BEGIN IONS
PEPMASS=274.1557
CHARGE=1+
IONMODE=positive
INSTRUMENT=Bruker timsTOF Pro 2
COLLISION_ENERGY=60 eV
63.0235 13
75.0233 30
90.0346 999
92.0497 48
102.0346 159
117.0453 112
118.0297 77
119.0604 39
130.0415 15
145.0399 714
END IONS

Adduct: [M+H]+
Neutral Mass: 273.1477
Formula: C15H19N3O2
Rdbe: 8
Groups: amide; nitrile; benzene ring
Smiles: CC(NC(=O)C(=O)Nc1ccc(C#N)cc1)C(C)(C)C
